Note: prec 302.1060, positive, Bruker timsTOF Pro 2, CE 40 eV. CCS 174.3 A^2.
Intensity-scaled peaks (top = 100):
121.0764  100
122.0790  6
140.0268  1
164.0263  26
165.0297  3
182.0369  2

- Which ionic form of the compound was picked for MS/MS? [M+H]+
- Write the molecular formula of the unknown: C16H16ClN3O
- Resolved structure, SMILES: CCNc1ccc(Cl)cc1C(=O)N1CCc2cnccc21
- Chemical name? 4-chloro-N-ethyl-2-{1H,2H,3H-pyrrolo[3,2-c]pyridine-1-carbonyl}aniline
